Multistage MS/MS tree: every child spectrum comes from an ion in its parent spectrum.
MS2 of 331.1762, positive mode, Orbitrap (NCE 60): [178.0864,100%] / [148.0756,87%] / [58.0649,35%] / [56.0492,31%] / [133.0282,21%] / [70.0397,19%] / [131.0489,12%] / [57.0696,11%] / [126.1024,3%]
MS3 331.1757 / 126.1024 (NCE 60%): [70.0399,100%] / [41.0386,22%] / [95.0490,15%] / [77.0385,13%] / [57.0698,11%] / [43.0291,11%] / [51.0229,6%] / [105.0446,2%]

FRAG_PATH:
C17H23N4O3+, minus C11H11NO3 gives C6H12N3+
Q: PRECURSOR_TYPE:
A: [M+H]+
Q: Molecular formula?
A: C17H22N4O3
Q: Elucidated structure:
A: C(C(C)C)n1ncnc1CN1CCOc2ccccc2C1C(=O)O
